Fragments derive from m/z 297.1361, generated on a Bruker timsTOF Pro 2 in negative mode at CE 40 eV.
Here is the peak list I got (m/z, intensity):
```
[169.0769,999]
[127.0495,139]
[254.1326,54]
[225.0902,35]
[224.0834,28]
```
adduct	[M-H]-
formula	C16H18N4O2
smiles	CCN(CC(N)=O)C(=O)c1cnc(-c2ccccc2)nc1C
name	2-[N-ethyl-1-(4-methyl-2-phenylpyrimidin-5-yl)formamido]acetamide
